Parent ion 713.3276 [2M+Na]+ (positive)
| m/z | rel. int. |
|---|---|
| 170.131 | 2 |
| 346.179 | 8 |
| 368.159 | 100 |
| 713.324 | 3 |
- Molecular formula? C18H23N3O4
- How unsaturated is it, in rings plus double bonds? 9
- Structure, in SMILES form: O=C(Cc1ccc2c(c1)OCCO2)N1CCCC(N2CCNC2=O)C1
- Assigned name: 1-{1-[2-(2,3-dihydro-1,4-benzodioxin-6-yl)acetyl]piperidin-3-yl}imidazolidin-2-one
- Instrument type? Bruker timsTOF Pro 2
- Collision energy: 20/40/60 eV combined
- CCS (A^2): 255.1
